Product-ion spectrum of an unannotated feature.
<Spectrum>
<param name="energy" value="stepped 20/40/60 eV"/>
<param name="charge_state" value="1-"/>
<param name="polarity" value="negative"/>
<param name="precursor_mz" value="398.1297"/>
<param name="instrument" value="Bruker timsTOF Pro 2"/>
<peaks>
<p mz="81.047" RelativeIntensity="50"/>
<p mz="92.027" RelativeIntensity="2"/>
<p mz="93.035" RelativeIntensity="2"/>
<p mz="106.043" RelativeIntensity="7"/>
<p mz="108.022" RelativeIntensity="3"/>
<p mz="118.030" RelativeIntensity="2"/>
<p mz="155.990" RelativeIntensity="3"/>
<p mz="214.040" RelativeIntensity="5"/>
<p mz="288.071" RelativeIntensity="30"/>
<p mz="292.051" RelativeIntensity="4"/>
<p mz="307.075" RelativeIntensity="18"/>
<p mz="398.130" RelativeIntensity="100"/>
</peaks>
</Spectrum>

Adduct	[M-H]-
Formula	C19H21N5O3S
Smiles	CC(NS(=O)(=O)c1ccc(OCc2ccccc2)cc1)c1nnnn1C1CC1
